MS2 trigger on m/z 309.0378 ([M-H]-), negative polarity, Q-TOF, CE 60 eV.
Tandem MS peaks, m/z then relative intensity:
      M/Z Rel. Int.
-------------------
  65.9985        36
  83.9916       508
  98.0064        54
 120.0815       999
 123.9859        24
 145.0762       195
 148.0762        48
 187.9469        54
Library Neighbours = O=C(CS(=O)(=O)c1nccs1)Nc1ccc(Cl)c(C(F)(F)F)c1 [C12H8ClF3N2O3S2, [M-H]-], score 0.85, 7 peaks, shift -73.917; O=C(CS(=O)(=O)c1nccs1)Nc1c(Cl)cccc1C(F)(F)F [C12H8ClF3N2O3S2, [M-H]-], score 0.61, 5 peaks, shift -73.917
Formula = C13H14N2O3S2
Groups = amide; sulfone; benzene ring; thiazole
Smiles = Cc1cc(C)cc(NC(=O)CS(=O)(=O)c2nccs2)c1
